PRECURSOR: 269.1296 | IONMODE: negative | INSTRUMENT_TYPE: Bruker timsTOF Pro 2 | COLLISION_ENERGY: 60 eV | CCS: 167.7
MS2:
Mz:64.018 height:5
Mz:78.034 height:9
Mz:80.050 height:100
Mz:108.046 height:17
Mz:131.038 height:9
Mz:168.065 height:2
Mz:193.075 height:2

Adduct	[M-H]-
Formula	C16H18N2O2
Smiles	N(C(=O)c1ccn(C)c(=O)c1)c1ccccc1CCC
